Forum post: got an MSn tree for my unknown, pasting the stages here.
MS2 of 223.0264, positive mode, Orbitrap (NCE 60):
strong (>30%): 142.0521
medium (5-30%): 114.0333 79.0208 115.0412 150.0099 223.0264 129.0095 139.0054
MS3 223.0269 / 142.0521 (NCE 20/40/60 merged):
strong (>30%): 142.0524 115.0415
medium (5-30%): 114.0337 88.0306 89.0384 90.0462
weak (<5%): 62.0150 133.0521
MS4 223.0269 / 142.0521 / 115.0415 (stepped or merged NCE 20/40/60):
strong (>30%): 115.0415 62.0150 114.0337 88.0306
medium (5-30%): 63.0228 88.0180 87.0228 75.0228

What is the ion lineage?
C10H8ClN2O2+, minus CH2ClO2 gives C9H6N2+, minus CHN gives C8H5N+
ADDUCT: [M+H]+
FORMULA: C10H7ClN2O2
SMILES: O=C(O)c1ccn(-c2ccc(Cl)cc2)n1
NAME: 1-(4-chlorophenyl)-1H-pyrazole-3-carboxylic acid
